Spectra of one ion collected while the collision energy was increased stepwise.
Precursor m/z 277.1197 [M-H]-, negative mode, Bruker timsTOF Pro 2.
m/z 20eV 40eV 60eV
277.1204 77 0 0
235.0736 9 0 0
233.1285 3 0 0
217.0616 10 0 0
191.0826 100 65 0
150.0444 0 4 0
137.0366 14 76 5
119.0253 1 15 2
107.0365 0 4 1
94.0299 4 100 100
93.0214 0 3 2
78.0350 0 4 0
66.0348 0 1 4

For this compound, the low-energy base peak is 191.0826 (C10H11N2O2-) and the high-energy base peak is 94.0299 (C5H4NO-).
- Fragment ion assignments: 191.0826 C10H11N2O2-; 137.0366 C6H5N2O2-; 119.0253 C6H3N2O-; 94.0299 C5H4NO-
- Top-ranked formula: C14H18N2O4
- Annotated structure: O=C(O)C1CCN(C(=O)c2ncccc2OC(C)C)C1
- Structure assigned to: 1-[3-(propan-2-yloxy)pyridine-2-carbonyl]pyrrolidine-3-carboxylic acid
